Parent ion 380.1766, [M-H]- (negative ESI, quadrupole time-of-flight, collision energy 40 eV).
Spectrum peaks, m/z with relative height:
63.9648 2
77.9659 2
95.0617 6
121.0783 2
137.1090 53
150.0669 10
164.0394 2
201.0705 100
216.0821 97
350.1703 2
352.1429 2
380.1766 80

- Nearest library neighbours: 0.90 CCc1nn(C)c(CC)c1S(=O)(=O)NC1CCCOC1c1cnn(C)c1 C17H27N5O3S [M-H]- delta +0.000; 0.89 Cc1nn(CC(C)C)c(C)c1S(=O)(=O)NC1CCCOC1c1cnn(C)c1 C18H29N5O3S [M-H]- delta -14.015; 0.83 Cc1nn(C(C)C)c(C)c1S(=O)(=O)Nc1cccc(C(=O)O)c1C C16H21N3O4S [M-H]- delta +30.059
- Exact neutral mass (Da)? 381.1835
- Which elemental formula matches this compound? C17H27N5O3S
- Formula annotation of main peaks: 201.0705 C8H13N2O2S-; 150.0669 C7H8N3O-; 137.1090 C8H13N2-; 95.0617 C5H7N2-
- Which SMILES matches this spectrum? CCc1nn(C)c(CC)c1S(=O)(=O)NC1CCOC1c1cnn(CC)c1
- Putative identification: 3,5-diethyl-N-[(2R,3S)-2-(1-ethyl-1H-pyrazol-4-yl)oxolan-3-yl]-1-methyl-1H-pyrazole-4-sulfonamide
